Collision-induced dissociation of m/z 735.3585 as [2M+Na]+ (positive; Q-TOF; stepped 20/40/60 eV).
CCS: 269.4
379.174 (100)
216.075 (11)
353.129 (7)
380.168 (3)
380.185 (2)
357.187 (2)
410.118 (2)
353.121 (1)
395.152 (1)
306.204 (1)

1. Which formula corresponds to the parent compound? C19H24N4O3
2. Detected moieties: carboxylic acid, amide, benzene ring, pyrrolidine, pyrazole
3. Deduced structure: Cc1ccccc1CN(C)C(=O)C1CCC(C(=O)O)N1c1cnn(C)c1
